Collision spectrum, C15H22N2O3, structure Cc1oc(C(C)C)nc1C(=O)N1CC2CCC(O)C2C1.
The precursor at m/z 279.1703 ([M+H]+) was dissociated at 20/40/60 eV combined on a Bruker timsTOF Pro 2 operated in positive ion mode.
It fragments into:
tall [>30%] at m/z 152.071 [C8H10NO2+] / 261.160 [C15H21N2O2+] / 279.171 [C15H23N2O3+].
medium [5-30%] at m/z 82.066 [C5H8N+] / 110.024 [C5H4NO2+] / 110.061 [C6H8NO+] / 110.097 [C7H12N+] / 124.076 [C7H10NO+].
